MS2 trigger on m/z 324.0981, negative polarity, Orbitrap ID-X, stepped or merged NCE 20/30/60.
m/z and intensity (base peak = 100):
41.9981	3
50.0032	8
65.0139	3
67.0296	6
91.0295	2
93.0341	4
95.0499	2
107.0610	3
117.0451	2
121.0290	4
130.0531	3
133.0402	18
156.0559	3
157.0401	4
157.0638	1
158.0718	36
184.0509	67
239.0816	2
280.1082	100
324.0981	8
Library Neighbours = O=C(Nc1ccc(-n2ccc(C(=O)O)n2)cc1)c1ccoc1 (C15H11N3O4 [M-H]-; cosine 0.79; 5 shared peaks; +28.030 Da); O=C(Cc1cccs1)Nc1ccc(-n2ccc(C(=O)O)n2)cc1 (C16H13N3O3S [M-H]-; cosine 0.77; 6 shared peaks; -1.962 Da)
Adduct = [M-H]-
Formula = C17H15N3O4
Fragments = 280.1082 C16H14N3O2-, 184.0509 C10H6N3O-, 158.0718 C9H8N3-, 157.0401 C9H5N2O-, 121.0290 C7H5O2-, 93.0341 C6H5O-, 67.0296 C3H3N2-, 50.0032 C3N-
Groups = carboxylic acid, amide, benzene ring, furan, pyrazole
Smiles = Cc1ccc(CC(=O)Nc2cccc(-n3ccc(C(=O)O)n3)c2)o1
